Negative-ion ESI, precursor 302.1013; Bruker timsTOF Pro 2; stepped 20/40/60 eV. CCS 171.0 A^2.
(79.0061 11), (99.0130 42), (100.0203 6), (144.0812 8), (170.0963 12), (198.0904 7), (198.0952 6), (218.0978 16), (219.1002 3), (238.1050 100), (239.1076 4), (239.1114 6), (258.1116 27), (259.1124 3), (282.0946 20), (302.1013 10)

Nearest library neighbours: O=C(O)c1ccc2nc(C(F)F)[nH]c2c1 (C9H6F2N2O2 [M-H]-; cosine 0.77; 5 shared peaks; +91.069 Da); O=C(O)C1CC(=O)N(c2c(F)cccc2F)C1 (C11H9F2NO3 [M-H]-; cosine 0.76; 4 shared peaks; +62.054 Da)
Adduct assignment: [M-H]-
Possible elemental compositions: C14H16F3NO3 (+1.1 ppm), C8H21N3O7S (-4.8 ppm), C9H19F2N3O4S (+7.1 ppm), C11H20F3NO3S (-10.0 ppm); 42 CHNOPSFCl formulas within 10 ppm
Which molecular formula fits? C14H16F3NO3
Annotated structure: CC(C)(C(=O)O)c1ccc(NC(=O)CCC(F)(F)F)cc1
